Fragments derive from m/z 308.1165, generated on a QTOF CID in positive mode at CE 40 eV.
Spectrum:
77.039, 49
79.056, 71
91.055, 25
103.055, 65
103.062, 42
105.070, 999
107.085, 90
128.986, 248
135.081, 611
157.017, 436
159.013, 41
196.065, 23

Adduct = [M+H]+
Neutral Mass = 307.1088
Precursor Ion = C15H19ClN3O2+
Fragments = 157.017 C6H6ClN2O+, 135.081 C9H11O+, 128.986 C4H2ClN2O+, 107.085 C8H11+, 105.070 C8H9+, 103.055 C8H7+, 79.056 C6H7+, 77.039 C6H5+
Diagnostic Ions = 91.055 = benzyl/tropylium, 77.039 = phenyl
Formula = C15H18ClN3O2
Rdbe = 8
Groups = amide, methoxy, benzene ring, pyrazole, aryl chloride
Smiles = CCn1ncc(Cl)c1C(=O)NCc1cccc(OC)c1C
